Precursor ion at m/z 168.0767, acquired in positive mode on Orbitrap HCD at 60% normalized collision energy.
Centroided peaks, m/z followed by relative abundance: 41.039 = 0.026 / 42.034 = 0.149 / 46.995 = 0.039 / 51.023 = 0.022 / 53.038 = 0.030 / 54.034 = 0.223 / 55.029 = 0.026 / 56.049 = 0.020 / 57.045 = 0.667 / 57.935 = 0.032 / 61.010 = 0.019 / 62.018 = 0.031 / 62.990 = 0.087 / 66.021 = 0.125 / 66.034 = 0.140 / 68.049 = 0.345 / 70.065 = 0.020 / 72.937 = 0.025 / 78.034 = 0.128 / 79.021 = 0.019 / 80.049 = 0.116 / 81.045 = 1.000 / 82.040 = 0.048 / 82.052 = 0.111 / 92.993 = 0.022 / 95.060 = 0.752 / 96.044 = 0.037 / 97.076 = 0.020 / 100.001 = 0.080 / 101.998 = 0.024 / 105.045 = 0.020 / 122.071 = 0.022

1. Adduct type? [M+H]+
2. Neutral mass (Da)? 167.0695
3. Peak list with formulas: 95.060 C5H7N2+, 81.045 C4H5N2+, 78.034 C5H4N+
4. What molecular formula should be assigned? C7H9N3O2
5. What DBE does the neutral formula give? 5
6. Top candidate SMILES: C(=O)(O)c1cc(C)nc(NC)n1
